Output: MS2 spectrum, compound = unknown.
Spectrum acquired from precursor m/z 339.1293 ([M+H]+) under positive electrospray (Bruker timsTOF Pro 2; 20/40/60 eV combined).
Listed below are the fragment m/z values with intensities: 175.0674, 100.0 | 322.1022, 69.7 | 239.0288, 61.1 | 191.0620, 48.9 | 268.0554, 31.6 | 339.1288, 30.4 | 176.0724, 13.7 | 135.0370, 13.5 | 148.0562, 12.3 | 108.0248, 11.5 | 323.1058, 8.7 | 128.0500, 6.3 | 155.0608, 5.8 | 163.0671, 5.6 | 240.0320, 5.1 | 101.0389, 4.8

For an [M+H]+ ion, the uncharged species has mass 339.1293 - 1.0073 = 338.1220 Da.
Candidates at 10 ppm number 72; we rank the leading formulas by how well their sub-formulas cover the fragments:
C23H15FN2 +0.3 ppm, 97%
C16H23N2O2PS +0.7 ppm, 97%
C15H19FN4O2S +2.2 ppm, 97%
C9H19ClN8O4 +0.7 ppm, 91%
C15H14N8O2 -5.8 ppm, 90%
C15H19FN4O2S and C23H15FN2 tie on the fragments. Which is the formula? C15H19FN4O2S (+2.2 ppm, RDBE 8).
Explained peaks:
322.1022 C15H17FN3O2S+, loss of ammonia (H3N)
268.0554 C11H11FN3O2S+, loss of C4H9N
239.0288 C10H8FN2O2S+, loss of C5H12N2
175.0674 C10H8FN2+, loss of C5H12N2O2S
163.0671 C9H8FN2+, loss of C6H12N2O2S
155.0608 C10H7N2+, loss of C5H13FN2O2S
Cleaved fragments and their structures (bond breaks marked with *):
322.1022 *C1CCN(S(=O)(=O)c2ccc(-n3cc(C)cn3)c(F)c2)CC1
239.0288 *S(=O)(=O)c1ccc(-n2cc(C)cn2)c(F)c1
175.0674 *c1ccc(-n2cc(C)cn2)c(F)c1
163.0671 *c1ccc(-n2cc(*)cn2)c(F)c1
Candidate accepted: c1(F)cc(S(=O)(=O)N2CCC(N)CC2)ccc1-n1cc(C)cn1, C15H19FN4O2S.
